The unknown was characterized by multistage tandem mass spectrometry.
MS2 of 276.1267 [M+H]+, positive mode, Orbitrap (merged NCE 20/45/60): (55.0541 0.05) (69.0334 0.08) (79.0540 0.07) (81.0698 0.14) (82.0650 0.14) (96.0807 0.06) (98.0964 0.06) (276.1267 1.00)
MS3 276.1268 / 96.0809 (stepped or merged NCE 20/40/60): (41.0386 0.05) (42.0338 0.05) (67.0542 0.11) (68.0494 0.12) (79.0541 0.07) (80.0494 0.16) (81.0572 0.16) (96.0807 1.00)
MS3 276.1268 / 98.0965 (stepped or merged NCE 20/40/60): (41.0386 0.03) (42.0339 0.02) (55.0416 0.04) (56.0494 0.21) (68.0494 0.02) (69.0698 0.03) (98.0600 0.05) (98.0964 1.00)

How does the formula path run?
C12H22NO4S+, minus C6H12O4S gives C6H10N+
C12H22NO4S+, minus C6H10O4S gives C6H12N+
1. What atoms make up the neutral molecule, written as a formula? C12H21NO4S
2. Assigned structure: C1CC(CS(C)(=O)=O)CCN1C(=O)C1(C)COC1
